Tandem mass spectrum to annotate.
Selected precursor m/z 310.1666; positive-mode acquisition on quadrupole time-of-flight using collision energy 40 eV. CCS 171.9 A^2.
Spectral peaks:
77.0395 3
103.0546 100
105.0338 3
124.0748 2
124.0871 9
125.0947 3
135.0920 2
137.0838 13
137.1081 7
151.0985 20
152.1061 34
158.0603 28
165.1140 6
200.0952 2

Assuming [M+H]+, what neutral mass results? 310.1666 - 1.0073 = 309.1593 Da.
Mass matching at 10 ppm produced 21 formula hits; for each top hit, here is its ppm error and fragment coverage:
C17H19N5O +1.2 ppm, 100%
C14H20FN5O2 -2.5 ppm, 100%
C15H24N3O2P -4.2 ppm, 100%
C14H23N5OS -9.7 ppm, 99%
Parsimony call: C17H19N5O (+1.2 ppm, RDBE 11) beats C14H20FN5O2, which covers the fragments equally but needs more heteroatom kinds.
The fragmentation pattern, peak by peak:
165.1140 C8H13N4+, loss of C9H7NO
158.0603 C10H8NO+, loss of C7H12N4
151.0985 C7H11N4+, loss of C10H9NO
137.0838 C6H9N4+, loss of C11H11NO
124.0871 C6H10N3+, loss of C11H10N2O
Here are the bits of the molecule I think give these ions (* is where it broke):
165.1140 *CN1CCn2c(CC)nnc2C1
158.0603 *Cc1ncc(-c2ccccc2)o1
151.0985 *N1CCn2c(CC)nnc2C1
The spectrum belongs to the C17H19N5O compound CCc1nnc2n1CCN(Cc1ncc(-c3ccccc3)o1)C2.
